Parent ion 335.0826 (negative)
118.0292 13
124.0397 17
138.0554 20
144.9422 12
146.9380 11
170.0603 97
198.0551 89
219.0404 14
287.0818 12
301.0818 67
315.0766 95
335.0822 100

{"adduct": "[M-H]-", "formula": "C19H13FN2O3", "fragments": "315.0766 C19H11N2O3-, 287.0818 C18H11N2O2-, 198.0551 C12H8NO2-, 170.0603 C11H8NO-, 118.0292 C7H4NO-", "smiles": "Cn1c(C(=O)Nc2ccccc2F)cc2c(=O)oc3ccccc3c21", "name": "N-(2-FLUOROPHENYL)-1-METHYL-4-OXO-1H,4H-CHROMENO[4,3-B]PYRROLE-2-CARBOXAMIDE", "instrument": "Orbitrap ID-X", "collision_energy": "merged NCE 20/30/60"}
